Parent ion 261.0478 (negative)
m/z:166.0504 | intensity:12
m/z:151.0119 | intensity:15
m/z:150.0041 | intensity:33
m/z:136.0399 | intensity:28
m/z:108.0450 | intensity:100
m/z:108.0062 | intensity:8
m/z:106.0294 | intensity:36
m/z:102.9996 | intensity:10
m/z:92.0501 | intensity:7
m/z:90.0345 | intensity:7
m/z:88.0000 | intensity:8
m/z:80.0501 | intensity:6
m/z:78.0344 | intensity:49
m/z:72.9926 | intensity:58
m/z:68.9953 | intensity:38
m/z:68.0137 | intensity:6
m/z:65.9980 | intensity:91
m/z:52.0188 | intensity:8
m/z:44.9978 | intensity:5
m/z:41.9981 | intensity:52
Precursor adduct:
[M-H]-
Predicted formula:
C10H9F3N2O3
Can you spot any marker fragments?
41.9981 = cyanate
Substructure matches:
amide; trifluoromethyl
SMILES:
O=C(Nc1cc(C(F)(F)F)no1)C1C2COCC21
Instrument:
Orbitrap ID-X
Collision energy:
60% (normalized)
